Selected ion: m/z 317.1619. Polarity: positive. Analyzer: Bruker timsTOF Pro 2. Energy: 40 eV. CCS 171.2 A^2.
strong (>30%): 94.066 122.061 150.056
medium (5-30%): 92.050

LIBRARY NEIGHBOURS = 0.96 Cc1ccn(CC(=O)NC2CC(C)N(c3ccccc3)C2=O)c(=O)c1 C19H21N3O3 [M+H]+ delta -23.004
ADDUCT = [M+H]+
FORMULA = C16H20N4O3
FRAGMENTS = 150.056 C8H8NO2+; 122.061 C7H8NO+; 94.066 C6H8N+; 92.050 C6H6N+
NAME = N-[(2S,3S)-2-(1-methyl-1H-pyrazol-5-yl)oxolan-3-yl]-2-(4-methyl-2-oxo-1,2-dihydropyridin-1-yl)acetamide
SMILES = Cc1ccn(CC(=O)NC2CCOC2c2ccnn2C)c(=O)c1
